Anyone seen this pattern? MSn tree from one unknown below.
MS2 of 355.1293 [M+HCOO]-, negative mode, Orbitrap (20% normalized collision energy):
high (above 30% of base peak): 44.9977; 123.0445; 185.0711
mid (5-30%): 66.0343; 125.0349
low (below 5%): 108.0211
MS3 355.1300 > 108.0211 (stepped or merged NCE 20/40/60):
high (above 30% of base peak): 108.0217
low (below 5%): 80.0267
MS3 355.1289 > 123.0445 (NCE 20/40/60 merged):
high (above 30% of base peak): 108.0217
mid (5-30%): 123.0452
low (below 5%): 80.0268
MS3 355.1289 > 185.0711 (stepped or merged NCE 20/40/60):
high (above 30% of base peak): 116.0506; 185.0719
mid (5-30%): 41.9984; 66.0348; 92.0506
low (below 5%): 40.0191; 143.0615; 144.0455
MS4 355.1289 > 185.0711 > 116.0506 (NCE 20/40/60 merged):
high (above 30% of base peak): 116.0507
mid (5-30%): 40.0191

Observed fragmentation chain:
C19H19N2O5- -(C13H15N2O3)-> C6H4O2-
C19H19N2O5- -(C12H12N2O3)-> C7H7O2-
C19H19N2O5- -(C8H10O4)-> C11H9N2O-
1. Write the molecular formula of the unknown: C18H18N2O3
2. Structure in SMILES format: COc1ccccc1OCC#CCNC(=O)Nc1ccccc1
